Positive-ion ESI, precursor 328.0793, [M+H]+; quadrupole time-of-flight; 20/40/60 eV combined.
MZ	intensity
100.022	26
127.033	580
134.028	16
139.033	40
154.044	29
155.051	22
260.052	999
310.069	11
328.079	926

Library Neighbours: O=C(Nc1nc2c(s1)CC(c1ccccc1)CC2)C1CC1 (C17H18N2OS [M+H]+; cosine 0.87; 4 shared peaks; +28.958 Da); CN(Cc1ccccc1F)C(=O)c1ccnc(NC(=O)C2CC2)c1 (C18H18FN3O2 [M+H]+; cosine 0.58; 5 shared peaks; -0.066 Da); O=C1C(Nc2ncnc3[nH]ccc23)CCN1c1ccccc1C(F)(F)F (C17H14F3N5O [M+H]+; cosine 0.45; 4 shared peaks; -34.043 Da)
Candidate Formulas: C21H13NOS (+0.7 ppm), C13H17N3O3S2 (+2.7 ppm), C8H18ClN7OS2 (+5.3 ppm), C13H17F4NS2 (-5.6 ppm); 73 CHNOPSFCl formulas within 10 ppm
Formula: C13H17N3O3S2
Fragments: 260.052 C9H14N3O2S2+, 139.033 C6H7N2S+, 127.033 C5H7N2S+
Name: N-[5-(cyclopropanesulfonyl)-4H,5H,6H,7H-[1,3]thiazolo[5,4-c]pyridin-2-yl]cyclopropanecarboxamide
Smiles: O=C(Nc1nc2c(s1)CN(S(=O)(=O)C1CC1)CC2)C1CC1
